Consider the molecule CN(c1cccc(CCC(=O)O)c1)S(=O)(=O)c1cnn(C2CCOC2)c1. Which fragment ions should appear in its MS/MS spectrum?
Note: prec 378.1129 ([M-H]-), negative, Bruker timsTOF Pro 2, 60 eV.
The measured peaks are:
```
66.0219 <4> C3H2N2-
82.0172 <9>
101.9650 <6>
102.9731 <9>
105.0585 <28> C7H7N-
107.0615 <2> C6H7N2-
109.0537 <58> C6H7NO-
129.9836 <51>
132.0814 <43> C9H10N-
137.0712 <100> C7H9N2O-
144.0809 <3> C10H10N-
201.0331 <3> C7H9N2O3S-
235.0547 <4> C11H11N2O2S-
```
CCS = 182.7
